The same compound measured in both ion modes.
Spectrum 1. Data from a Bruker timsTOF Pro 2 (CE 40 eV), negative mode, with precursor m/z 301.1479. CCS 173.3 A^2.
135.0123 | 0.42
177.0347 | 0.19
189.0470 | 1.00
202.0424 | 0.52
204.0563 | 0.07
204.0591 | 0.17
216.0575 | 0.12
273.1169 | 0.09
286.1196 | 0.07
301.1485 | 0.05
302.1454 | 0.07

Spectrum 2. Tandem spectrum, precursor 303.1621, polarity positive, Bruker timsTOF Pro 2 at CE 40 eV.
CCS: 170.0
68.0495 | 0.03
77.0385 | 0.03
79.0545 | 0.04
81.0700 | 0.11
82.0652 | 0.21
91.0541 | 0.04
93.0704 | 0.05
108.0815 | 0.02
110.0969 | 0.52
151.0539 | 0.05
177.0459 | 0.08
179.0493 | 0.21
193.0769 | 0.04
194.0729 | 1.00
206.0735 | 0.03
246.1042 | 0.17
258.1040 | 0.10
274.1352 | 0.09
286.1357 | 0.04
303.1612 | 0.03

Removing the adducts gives 302.1552 from 301.1479 as [M-H]-, 302.1548 from 303.1621 as [M+H]+.
1. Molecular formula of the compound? C16H19FN4O
2. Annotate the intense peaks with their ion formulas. from the [M+H]+ precursor, 246.1042 C13H13FN3O+, 194.0729 C9H9FN3O+, 110.0969 C7H12N+, 82.0652 C5H8N+, 81.0700 C6H9+
3. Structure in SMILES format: COc1ccc2c(NC3CCNC34CCC4)ncnc2c1F
4. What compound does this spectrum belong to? N-{5-azaspiro[3.4]octan-8-yl}-8-fluoro-7-methoxyquinazolin-4-amine
